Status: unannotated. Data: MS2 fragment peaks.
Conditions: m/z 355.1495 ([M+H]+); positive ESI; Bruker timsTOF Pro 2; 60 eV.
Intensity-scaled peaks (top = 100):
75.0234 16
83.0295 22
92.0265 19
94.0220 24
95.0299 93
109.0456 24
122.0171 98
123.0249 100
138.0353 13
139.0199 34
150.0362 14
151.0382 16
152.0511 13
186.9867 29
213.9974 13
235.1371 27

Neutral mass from [M+H]+: 355.1495 - 1.0073 = 354.1422 Da.
Neutral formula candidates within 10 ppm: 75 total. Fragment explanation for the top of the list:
C15H17F3N6O +1.8 ppm, 92%
C17H23FN2O3S +2.5 ppm, 98%
C11H24FN6O2PS +5.4 ppm, 92%
Under C17H23FN2O3S, m/z 186.9867 reads as C7H4FO3S+; under C15H17F3N6O it has no valid formula.
The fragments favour C17H23FN2O3S (+2.5 ppm; RDBE 7).
Key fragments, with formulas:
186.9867 C7H4FO3S+, loss of C10H20N2
123.0249 C7H4FO+, loss of C10H20N2O2S
122.0171 C7H3FO+, loss of C10H21N2O2S
109.0456 C7H6F+, loss of C10H18N2O3S; fluorobenzyl
95.0299 C6H4F+, loss of C11H20N2O3S
Product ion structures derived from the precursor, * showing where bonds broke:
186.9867 *C(=O)c1ccc(F)c(S(*)(=O)=O)c1
123.0249 *C(=O)c1ccc(F)c(*)c1
122.0171 *C(=O)c1ccc(F)c(*)c1
95.0299 *c1ccc(F)c(*)c1
Which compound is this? 1-[3-(azetidine-1-sulfonyl)-4-fluorobenzoyl]azocane, C17H23FN2O3S, SMILES O=C(c1ccc(F)c(S(=O)(=O)N2CCC2)c1)N1CCCCCCC1.
